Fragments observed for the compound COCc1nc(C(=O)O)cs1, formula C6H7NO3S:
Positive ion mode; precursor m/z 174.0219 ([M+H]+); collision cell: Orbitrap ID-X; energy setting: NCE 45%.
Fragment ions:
big peaks (30-100%): m/z 43.018, 45.034, 141.996, 160.006, 174.022
mid-size peaks (5-30%): m/z 44.979, 54.034, 70.995, 71.990, 98.006
small peaks (0-5%): m/z 86.006
